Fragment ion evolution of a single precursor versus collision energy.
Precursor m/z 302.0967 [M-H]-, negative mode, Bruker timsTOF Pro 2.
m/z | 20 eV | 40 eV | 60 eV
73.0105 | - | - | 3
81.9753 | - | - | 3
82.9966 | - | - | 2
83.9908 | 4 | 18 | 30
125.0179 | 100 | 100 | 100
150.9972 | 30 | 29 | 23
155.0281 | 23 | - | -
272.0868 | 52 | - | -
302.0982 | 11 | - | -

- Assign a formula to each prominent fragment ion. 272.0868 C14H14N3OS-, 155.0281 C6H7N2OS-, 150.9972 C6H3N2OS-, 125.0179 C5H5N2S-, 83.9908 C3H2NS-
- State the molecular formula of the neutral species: C15H17N3O2S
- Elucidated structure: Cc1cccc(CNC(=O)Nc2nc3c(s2)COCC3)c1
